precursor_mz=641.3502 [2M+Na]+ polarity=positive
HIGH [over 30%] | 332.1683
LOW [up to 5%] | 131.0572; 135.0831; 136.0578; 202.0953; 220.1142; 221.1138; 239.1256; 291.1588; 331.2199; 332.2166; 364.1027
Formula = C14H23N5O3
Smiles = CCn1cc(OC2CN(CCN3CCNC3=O)CC2O)cn1
Instrument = Bruker timsTOF Pro 2
Collision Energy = 20/40/60 eV combined
Ccs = 244.5
